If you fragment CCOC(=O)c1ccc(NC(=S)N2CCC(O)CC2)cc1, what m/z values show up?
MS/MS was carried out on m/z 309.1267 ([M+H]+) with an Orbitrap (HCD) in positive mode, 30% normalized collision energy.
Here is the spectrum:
peakList <- data.frame(MZ = c(58.0648, 86.0960, 104.1065, 108.0439, 122.0596, 164.0161, 188.9656, 206.0268, 264.0691, 309.1269),
  intensity = c(195, 999, 184, 73, 44, 85, 51, 126, 40, 164),
  annotation = c("C3H8N+", "C5H12N+", NA, "C6H6NO+", "C7H8NO+", "C8H6NOS+", NA, "C10H8NO2S+", "C13H14NO3S+", "C15H21N2O3S+"))
